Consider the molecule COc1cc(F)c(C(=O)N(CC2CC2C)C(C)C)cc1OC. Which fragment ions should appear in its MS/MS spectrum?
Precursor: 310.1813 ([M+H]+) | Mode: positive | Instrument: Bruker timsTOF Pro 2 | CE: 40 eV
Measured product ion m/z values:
112.0326 <3> 139.0198 <2> 140.0276 <7> 142.0436 <8> 155.0513 <7> 157.0669 <6> 182.0622 <5> 183.0459 <100> 200.0725 <3>
